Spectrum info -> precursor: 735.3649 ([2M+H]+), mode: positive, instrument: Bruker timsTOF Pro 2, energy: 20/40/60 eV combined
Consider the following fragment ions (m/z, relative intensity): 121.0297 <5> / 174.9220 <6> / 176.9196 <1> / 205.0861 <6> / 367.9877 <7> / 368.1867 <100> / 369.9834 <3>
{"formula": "C22H25NO4", "fragments": "368.1867 C22H26NO4+, 205.0861 C12H13O3+, 121.0297 C7H5O2+", "smiles": "CC1CCN(C(=O)c2ccc(OC3CCOCC3)cc2)c2c(O)cccc21", "name": "4-methyl-1-[4-(oxan-4-yloxy)benzoyl]-1,2,3,4-tetrahydroquinolin-8-ol"}
